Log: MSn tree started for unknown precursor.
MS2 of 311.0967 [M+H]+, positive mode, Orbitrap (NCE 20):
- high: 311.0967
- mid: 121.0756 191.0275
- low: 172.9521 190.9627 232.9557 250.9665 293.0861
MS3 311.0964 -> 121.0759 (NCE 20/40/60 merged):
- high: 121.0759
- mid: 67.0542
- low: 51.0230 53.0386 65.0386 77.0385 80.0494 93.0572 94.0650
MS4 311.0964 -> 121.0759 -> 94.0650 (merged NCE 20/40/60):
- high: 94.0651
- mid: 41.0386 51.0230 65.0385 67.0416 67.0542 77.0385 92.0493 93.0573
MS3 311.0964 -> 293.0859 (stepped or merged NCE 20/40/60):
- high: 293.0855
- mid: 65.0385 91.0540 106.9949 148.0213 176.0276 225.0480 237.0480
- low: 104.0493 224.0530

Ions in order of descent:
C16H15N4OS+ -(C9H6N2OS)-> C7H9N2+ -(CHN)-> C6H8N+
C16H15N4OS+ -(H2O)-> C16H13N4S+
- What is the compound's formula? C16H14N4OS
- Candidate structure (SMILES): c1(C)nc2cc(NC(=O)c3cc4c(nn3)CCC4)ccc2s1
